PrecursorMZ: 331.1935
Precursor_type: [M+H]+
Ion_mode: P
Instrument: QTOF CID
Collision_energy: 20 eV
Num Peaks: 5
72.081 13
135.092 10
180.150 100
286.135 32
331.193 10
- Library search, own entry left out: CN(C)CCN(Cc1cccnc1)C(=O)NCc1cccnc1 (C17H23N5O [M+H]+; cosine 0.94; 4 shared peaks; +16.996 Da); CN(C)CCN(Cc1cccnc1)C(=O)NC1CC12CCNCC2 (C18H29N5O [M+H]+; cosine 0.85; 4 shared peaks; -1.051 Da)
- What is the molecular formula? C18H23FN4O
- From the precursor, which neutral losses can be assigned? C2H7N (dimethylamine or ethylamine) to 286.135
- What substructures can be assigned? tertiary amine; urea; benzene ring; pyridine; aryl fluoride
- Connectivity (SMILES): CN(C)CCN(Cc1cccnc1)C(=O)NCc1ccccc1F
